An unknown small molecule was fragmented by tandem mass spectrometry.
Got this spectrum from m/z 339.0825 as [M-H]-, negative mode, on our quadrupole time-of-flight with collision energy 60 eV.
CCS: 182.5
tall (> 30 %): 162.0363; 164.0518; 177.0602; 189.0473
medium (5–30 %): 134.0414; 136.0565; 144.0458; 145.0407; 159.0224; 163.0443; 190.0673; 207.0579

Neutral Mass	340.0893
Precursor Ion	C15H16FN2O4S-
Fragments	207.0579 C10H8FN2O2-; 190.0673 C11H9FNO-; 189.0473 C10H6FN2O-; 164.0518 C9H7FNO-; 162.0363 C9H5FNO-; 145.0407 C8H5N2O-; 144.0458 C9H6NO-; 134.0414 C8H5FN-
Formula	C15H17FN2O4S
Rdbe	8
Groups	amide, lactam, sulfone, benzene ring, aryl fluoride
Smiles	CC1(NC(=O)c2cc3c(cc2F)NC(=O)CC3)CCS(=O)(=O)C1
